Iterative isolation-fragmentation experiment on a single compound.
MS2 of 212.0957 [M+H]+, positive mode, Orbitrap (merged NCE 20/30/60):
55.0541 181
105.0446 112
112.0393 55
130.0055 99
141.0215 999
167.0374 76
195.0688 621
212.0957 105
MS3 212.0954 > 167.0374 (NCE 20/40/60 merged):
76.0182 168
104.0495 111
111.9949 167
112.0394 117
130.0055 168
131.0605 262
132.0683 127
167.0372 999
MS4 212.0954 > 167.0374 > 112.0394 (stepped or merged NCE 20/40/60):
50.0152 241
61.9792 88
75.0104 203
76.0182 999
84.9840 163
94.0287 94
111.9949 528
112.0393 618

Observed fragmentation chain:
C10H15ClN3+ -(C2H7N)-> C8H8ClN2+
FORMULA	C10H14ClN3
CLASS	Organonitrogen compounds / Amines
SMILES	C1CC(N)CCN1c1cccc(Cl)n1
